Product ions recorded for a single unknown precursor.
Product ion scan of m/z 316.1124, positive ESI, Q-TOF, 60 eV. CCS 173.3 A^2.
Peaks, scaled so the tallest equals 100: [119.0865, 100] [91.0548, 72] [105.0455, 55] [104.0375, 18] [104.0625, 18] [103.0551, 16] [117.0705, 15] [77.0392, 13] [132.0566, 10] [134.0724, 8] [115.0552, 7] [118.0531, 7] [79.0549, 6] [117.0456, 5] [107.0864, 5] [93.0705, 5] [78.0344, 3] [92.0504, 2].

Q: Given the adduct [M+H]+, what is the neutral mass? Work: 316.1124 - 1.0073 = 315.1051 Da.
48 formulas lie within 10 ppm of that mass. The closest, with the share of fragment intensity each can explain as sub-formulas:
C9H17N9S2 +0.9 ppm, 100%
C14H11F2N7 +2.3 ppm, 100%
C16H17N3O2S +3.1 ppm, 100%
C12H17N3O7 -4.8 ppm, 100%
The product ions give C16H17N3O2S and C9H17N9S2 the same support; formula: C16H17N3O2S (+3.1 ppm, RDBE 10).
Can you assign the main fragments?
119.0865 C9H11+, loss of C7H7N3O2S
105.0455 C6H5N2+, loss of C10H13NO2S
104.0625 C8H8+, loss of C8H10N3O2S
104.0375 C6H4N2+, loss of C10H14NO2S
91.0548 C7H7+, loss of C9H11N3O2S; benzyl/tropylium
Product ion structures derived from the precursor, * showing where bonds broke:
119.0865 *Cc1ccc(C)c(C)c1
105.0455 *c1cncc(C#N)c1
104.0625 *c1ccc(C)c(C)c1
104.0375 *c1cncc(C#N)c1
Verdict: Cc1ccc(CS(=O)(=O)NCc2cncc(C#N)c2)cc1C (formula C16H17N3O2S).
